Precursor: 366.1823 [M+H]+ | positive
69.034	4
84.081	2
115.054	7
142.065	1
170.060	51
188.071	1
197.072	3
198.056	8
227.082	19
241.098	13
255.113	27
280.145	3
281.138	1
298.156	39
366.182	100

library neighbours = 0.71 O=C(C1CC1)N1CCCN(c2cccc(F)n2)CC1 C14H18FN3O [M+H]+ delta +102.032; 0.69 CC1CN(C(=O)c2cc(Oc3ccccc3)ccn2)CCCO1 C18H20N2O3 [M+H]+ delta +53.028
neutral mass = 365.1739
candidate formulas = C14H23N9OS (+1.1 ppm), C21H23N3O3 (+3.0 ppm), C15H24N7O2P (+5.8 ppm), C12H26F3N3O6 (-6.4 ppm); 53 CHNOPSFCl formulas within 10 ppm
formula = C21H23N3O3
smiles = O=C(c1cc(Oc2ccccc2)ccn1)N1CCCN(C(=O)C2CC2)CC1
instrument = Bruker timsTOF Pro 2
collision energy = 20/40/60 eV combined
ccs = 188.2
